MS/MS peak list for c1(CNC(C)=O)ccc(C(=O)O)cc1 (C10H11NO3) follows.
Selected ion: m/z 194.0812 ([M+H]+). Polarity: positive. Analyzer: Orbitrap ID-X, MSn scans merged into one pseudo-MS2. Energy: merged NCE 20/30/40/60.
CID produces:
51.023:12 53.039:5 55.018:7 65.038:5 77.038:37 79.054:14 89.038:4 90.046:2 95.049:32 107.049:100 135.044:86 194.081:8
